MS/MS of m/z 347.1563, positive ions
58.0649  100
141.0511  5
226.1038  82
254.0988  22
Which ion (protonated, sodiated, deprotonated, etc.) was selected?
[M+H]+
Q: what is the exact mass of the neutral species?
346.1493
Neutral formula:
C19H20F2N2O2
Identify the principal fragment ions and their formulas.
254.0988 C13H14F2NO2+; 226.1038 C12H14F2NO+; 141.0511 C8H7F2+; 58.0649 C3H8N+
RDB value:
10
Canonical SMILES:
CC(C(=O)NC(C)(C)C(=O)Nc1ccccc1)c1c(F)cccc1F
Molecule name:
2-(2,6-difluorophenyl)-N-[1-methyl-1-(phenylcarbamoyl)ethyl]propanamide
MS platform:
Orbitrap ID-X
Which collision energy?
NCE 20
